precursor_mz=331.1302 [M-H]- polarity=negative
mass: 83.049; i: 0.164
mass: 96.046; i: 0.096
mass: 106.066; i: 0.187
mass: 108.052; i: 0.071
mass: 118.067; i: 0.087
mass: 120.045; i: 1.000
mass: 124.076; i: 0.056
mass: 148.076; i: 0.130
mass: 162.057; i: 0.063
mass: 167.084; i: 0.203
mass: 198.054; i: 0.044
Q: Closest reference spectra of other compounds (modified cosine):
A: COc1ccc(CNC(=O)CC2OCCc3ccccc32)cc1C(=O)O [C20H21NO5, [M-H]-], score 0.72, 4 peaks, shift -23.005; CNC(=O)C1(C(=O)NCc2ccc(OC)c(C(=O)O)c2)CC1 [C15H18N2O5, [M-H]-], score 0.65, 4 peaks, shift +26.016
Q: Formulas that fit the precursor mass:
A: C17H20N2O5 (+0.8 ppm), C13H27F2O3PS (-3.6 ppm), C12H20F4N2O4 (+4.7 ppm), C11H25ClN2O7 (+7.4 ppm); 61 CHNOPSFCl formulas within 10 ppm
Q: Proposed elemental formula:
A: C17H20N2O5
Q: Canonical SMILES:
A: COc1ccc(CNC(=O)CCc2c(C)noc2C)cc1C(=O)O
Q: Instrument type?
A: Bruker timsTOF Pro 2
Q: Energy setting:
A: 40 eV
Q: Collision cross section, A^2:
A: 188.1
